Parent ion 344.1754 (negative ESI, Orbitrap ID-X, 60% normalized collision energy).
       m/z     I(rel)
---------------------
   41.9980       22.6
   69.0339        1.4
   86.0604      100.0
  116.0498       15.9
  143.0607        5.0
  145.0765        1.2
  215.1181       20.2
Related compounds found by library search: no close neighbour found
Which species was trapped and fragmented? [M-H]-
Formula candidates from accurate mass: C22H23N3O (-4.2 ppm), C12H26F3N5OS (+4.8 ppm), C14H25ClFN7 (-5.0 ppm); 18 CHNOPSFCl formulas within 5 ppm
Which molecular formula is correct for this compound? C22H23N3O
Which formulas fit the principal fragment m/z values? 215.1181 C13H15N2O-; 86.0604 C4H8NO-; 41.9980 CNO-
Write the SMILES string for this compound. c1cc(CN(Cc2cccc3[nH]ccc23)C(=O)CCC)c2cc[nH]c2c1
